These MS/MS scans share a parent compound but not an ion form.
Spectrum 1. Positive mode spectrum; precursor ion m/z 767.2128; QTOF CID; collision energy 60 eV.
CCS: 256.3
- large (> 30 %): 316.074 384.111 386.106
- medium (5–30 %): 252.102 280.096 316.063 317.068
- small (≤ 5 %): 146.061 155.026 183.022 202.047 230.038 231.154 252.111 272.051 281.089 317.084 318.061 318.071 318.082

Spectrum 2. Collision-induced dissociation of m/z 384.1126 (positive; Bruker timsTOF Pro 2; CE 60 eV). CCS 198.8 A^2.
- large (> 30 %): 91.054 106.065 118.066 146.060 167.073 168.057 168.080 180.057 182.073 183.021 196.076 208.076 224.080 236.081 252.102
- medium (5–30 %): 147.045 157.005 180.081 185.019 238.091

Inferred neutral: 383.1028 from 767.2128 as [2M+H]+; 383.1053 from 384.1126 as [M+H]+
{"formula": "C20H18ClN3O3", "fragments": "from the [M+H]+ precursor, 252.102 C16H14NO2+; 183.021 C9H8ClO2+; 146.060 C9H8NO+; 118.066 C8H8N+; 91.054 C7H7+", "smiles": "C1COc2c(Cl)cc(CC(=O)Nc3cccc(Cn4ccnc4)c3)cc2O1", "name": "2-(8-chloro-2,3-dihydro-1,4-benzodioxin-6-yl)-N-{3-[(1H-imidazol-1-yl)methyl]phenyl}acetamide"}
